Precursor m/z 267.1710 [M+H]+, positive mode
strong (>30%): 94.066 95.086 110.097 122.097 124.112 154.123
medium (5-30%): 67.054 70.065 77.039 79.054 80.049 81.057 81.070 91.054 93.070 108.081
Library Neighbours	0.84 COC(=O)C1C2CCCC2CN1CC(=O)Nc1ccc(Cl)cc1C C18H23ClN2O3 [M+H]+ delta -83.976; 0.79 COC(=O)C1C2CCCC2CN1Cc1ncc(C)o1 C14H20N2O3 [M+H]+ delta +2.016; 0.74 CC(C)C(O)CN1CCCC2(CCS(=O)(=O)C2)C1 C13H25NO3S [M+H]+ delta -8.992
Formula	C14H22N2O3
Fragments	154.123 C9H16NO+, 124.112 C8H14N+, 122.097 C8H12N+, 110.097 C7H12N+, 94.066 C6H8N+
Smiles	COC(=O)C1C2CCCC2CN1CC(=O)NC1CC1
Name	methyl 2-[(cyclopropylcarbamoyl)methyl]-octahydrocyclopenta[c]pyrrole-1-carboxylate
Instrument	Bruker timsTOF Pro 2
Collision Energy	60 eV
Ccs	162.7
